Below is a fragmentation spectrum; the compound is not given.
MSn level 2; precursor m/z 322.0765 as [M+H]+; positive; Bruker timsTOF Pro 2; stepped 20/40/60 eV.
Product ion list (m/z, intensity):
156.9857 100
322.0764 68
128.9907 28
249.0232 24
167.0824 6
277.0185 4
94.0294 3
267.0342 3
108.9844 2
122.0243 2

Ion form [M+H]+; neutral M computed as 322.0765 - 1.0073 = 321.0692.
Against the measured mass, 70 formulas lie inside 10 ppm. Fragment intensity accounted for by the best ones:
C16H17ClNO2P +2.1 ppm, 100%
C8H12F5N5OS +3.0 ppm, 98%
C15H13ClFN3O2 +3.7 ppm, 100%
C14H13FN3O3P +4.3 ppm, 100%
Fragments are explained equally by C15H13ClFN3O2 and C16H17ClNO2P; identified formula C15H13ClFN3O2 (+3.7 ppm, RDBE 10).
Diagnostic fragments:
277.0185 C13H7ClFN2O2+, loss of dimethylamine or ethylamine (C2H7N)
249.0232 C12H7ClFN2O+, loss of C3H7NO
156.9857 C7H3ClFO+, loss of C8H11N3O
128.9907 C6H3ClF+, loss of C9H11N3O2
Putative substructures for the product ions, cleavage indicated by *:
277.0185 *C(=O)c1cc(NC(=O)c2cc(F)cc(Cl)c2)ccn1
249.0232 *c1cc(NC(=O)c2cc(F)cc(Cl)c2)ccn1
156.9857 *C(=O)c1cc(F)cc(Cl)c1
128.9907 *c1cc(F)cc(Cl)c1
In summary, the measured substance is CN(C)C(=O)c1cc(NC(=O)c2cc(F)cc(Cl)c2)ccn1, of composition C15H13ClFN3O2.
